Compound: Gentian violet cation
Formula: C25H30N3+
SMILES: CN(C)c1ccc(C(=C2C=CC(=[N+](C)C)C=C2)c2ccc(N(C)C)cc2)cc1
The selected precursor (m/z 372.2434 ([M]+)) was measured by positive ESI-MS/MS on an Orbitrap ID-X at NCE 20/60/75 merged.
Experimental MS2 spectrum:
# STRONG (>30%)
356.2118, 372.2431
# MEDIUM (5-30%)
235.1230, 251.1542, 328.1931, 340.1803
# WEAK (<5%)
208.1120, 236.1308
